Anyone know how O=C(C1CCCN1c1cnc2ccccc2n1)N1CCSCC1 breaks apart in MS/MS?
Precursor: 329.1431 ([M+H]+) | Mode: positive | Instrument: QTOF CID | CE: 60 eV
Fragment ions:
m/z 129.045[100] (C8H5N2+),198.103[88] (C12H12N3+),102.034[32],183.080[16],181.077[14] (C12H9N2+),169.076[13] (C11H9N2+),171.090[9] (C11H11N2+),170.074[8],196.087[7] (C12H10N3+),131.061[5] (C8H7N2+),156.067[5] (C10H8N2+),143.061[4] (C9H7N2+),70.065[4] (C4H8N+),145.076[4],157.076[3] (C10H9N2+),155.061[2] (C10H7N2+),75.023[2],119.061[2] (C7H7N2+).
